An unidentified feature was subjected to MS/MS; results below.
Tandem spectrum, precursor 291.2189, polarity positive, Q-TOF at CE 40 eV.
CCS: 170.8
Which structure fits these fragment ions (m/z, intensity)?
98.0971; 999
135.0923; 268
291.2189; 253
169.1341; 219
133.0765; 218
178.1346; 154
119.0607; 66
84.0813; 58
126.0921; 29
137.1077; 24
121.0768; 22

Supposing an [M+H]+ ion, M works out to 291.2189 - 1.0073 = 290.2116 Da.
The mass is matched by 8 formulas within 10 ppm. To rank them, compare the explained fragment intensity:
C16H26N4O +3.3 ppm, 100%
C13H27FN4O2 -0.6 ppm, 63%
C14H31N2O2P -2.4 ppm, 63%
C13H30N4OS -8.3 ppm, 63%
Most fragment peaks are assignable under C16H26N4O, so it is kept (+3.3 ppm, RDBE 6).
Here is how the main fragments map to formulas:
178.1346 C10H16N3+, loss of C6H11NO
169.1341 C9H17N2O+, loss of C7H10N2
135.0923 C8H11N2+, loss of C8H16N2O
133.0765 C8H9N2+, loss of C8H18N2O
98.0971 C6H12N+, loss of C10H15N3O
Suggested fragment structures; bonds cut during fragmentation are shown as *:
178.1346 *CN(C)CC1CCc2nccn2C1
169.1341 *CN(C)CC(=O)N1CCCCC1
135.0923 *CC1CCc2nccn2C1
133.0765 *CC1CCc2nccn2C1
The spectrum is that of 2-[({5H,6H,7H,8H-imidazo[1,2-a]pyridin-6-yl}methyl)(methyl)amino]-1-(piperidin-1-yl)ethan-1-one, C16H26N4O, SMILES CN(CC(=O)N1CCCCC1)CC1CCc2nccn2C1.
Remember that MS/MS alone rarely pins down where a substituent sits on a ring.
